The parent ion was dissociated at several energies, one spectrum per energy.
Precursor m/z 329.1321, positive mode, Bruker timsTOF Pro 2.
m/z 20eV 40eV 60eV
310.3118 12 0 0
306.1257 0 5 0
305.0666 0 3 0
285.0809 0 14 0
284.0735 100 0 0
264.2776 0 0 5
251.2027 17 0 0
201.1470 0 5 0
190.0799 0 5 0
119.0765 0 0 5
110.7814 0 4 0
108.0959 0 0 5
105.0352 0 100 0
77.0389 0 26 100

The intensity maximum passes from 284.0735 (C16H14NO2S+) at low energy to 77.0389 (C6H5+) at high energy.
Adduct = [M+H]+
Fragments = 285.0809 C16H15NO2S+; 284.0735 C16H14NO2S+; 77.0389 C6H5+
Formula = C18H20N2O2S
Smiles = c1(C(=O)Nc2sc3c(c2C(=O)NCC)CCCC3)ccccc1
